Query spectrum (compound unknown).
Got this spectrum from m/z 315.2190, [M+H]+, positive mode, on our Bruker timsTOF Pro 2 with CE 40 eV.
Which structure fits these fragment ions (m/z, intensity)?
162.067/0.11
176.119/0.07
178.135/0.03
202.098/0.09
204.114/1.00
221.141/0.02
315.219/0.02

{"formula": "C18H26N4O", "smiles": "O=C(NCc1ccnc(N2CCCC2)c1)NC(C1CC1)C1CC1"}
